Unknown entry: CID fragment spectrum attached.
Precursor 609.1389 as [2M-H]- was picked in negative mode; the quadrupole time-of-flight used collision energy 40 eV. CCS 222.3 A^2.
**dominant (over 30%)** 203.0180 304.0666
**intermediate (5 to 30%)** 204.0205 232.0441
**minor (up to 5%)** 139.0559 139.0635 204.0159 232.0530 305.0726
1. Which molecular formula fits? C12H16FNO5S
2. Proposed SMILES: COc1ccc(S(=O)(=O)N(C)C(C)C(=O)O)c(C)c1F
